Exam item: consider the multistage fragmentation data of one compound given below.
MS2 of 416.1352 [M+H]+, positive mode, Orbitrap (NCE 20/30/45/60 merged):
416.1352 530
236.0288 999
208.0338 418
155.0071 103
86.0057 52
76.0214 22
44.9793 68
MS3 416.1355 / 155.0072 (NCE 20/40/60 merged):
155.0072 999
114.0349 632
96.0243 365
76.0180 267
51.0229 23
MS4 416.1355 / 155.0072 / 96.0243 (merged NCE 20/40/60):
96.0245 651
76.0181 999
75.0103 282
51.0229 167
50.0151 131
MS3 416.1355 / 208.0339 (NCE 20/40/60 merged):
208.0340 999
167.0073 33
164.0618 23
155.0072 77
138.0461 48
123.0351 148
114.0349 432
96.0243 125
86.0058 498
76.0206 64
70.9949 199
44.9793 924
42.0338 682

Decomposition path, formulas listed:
C20H20F2N5OS+, minus C11H13FN2O gives C9H7FN3S+
{"formula": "C20H19F2N5OS", "smiles": "Cc1nc(Nc2ccc(F)cn2)sc1C(=O)N1CCN(c2ccc(F)cc2)CC1", "name": "5-FLUORO-N-{5-[4-(4-FLUOROPHENYL)PIPERAZINE-1-CARBONYL]-4-METHYL-1,3-THIAZOL-2-YL}PYRIDIN-2-AMINE"}
